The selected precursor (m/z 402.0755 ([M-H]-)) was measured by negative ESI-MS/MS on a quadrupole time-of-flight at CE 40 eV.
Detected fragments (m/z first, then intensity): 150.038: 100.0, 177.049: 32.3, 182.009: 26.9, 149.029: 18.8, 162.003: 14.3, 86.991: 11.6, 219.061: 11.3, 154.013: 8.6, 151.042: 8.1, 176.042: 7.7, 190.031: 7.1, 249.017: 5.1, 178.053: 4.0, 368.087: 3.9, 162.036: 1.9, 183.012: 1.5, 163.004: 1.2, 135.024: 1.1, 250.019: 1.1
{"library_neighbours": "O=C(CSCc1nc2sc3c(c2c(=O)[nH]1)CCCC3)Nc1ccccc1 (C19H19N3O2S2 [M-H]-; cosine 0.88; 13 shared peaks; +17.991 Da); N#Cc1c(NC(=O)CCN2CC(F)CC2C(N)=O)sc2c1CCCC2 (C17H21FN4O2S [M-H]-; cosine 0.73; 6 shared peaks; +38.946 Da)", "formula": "C19H18FN3O2S2", "precursor_ion": "C19H17FN3O2S2-", "fragments": "182.009 C8H5FNOS-; 177.049 C9H9N2S-; 176.042 C9H8N2S-; 154.013 C7H5FNS-; 150.038 C8H8NS-; 86.991 C3H3OS-", "smiles": "O=C(CSCc1nc2sc3c(c2c(=O)[nH]1)CCCC3)Nc1ccc(F)cc1"}
